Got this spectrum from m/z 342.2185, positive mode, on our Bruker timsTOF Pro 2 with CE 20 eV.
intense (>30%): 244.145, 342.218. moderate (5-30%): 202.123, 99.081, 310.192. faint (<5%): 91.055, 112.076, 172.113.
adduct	[M+H]+
formula	C20H27N3O2
smiles	COC1(c2noc(C3CCN(Cc4ccccc4)CC3)n2)CCCC1
